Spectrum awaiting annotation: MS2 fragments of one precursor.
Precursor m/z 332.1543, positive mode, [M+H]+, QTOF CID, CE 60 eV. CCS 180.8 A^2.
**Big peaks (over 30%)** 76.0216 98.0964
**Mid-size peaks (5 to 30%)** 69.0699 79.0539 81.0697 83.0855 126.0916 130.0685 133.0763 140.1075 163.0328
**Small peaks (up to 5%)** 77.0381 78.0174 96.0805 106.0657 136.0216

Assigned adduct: [M+H]+. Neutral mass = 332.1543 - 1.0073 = 331.1470 Da.
Of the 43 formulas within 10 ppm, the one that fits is C16H21N5OS (+1.0 ppm, RDBE 9).
The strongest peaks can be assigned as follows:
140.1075 C8H14NO+, loss of C8H8N4S
130.0685 C6H12NS+, loss of C10H10N4O
126.0916 C7H12NO+, loss of C9H10N4S
98.0964 C6H12N+, loss of C10H10N4OS
83.0855 C6H11+, loss of C10H11N5OS
81.0697 C6H9+, loss of C10H13N5OS
76.0216 C2H6NS+, loss of C14H16N4O
Explained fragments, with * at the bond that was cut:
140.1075 *CC(=O)N1CCCCCC1
126.0916 *C(=O)N1CCCCCC1
98.0964 *N1CCCCCC1
83.0855 *CCCCCC*
Which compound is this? 1-(azepan-1-yl)-2-{[1-(3-methylphenyl)-1H-1,2,3,4-tetrazol-5-yl]sulfanyl}ethan-1-one, C16H21N5OS, SMILES Cc1cccc(-n2nnnc2SCC(=O)N2CCCCCC2)c1.
